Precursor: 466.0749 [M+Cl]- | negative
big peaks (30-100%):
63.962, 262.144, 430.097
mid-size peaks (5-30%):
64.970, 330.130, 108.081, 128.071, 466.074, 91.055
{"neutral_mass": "431.1070", "candidate_formulas": "C16H16F3N5O6 (+0.5 ppm), C12H21ClF2N7O4P (+1.3 ppm), C11H23Cl2F4N7S (+1.4 ppm), C21H22ClN3O3S (-3.6 ppm), C15H20F3NO10 (+3.6 ppm); 119 CHNOPSFCl formulas within 5 ppm", "formula": "C21H22ClN3O3S", "precursor_ion": "C21H22Cl2N3O3S-", "neutral_losses": "ClH (hydrogen chloride) to 430.097", "smiles": "O=C(NCCc1c[nH]c2ccccc12)c1ccc(Cl)c(N2CCCCS2(=O)=O)c1", "instrument": "Orbitrap ID-X, MSn scans merged into one pseudo-MS2", "collision_energy": "NCE 15/20/40/60 merged"}
